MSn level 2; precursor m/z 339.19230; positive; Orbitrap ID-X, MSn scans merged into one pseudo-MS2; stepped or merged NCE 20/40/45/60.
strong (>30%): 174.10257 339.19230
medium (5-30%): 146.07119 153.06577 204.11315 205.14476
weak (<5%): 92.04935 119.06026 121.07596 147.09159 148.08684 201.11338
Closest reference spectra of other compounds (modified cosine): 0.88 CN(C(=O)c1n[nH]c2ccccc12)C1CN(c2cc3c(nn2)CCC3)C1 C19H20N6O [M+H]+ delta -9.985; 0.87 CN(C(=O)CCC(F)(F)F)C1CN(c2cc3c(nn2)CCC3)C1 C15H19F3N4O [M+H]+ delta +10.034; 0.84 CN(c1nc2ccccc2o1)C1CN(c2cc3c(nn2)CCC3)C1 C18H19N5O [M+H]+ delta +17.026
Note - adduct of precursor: [M+H]+
Enter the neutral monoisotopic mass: 338.1855
Composition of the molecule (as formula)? C18H22N6O
Fragment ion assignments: 205.14476 C11H17N4+, 174.10257 C10H12N3+, 146.07119 C8H8N3+
Which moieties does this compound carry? amide, pyrazole
Compound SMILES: CN(C(=O)c1cc(C2CC2)[nH]n1)C1CN(c2cc3c(nn2)CCC3)C1
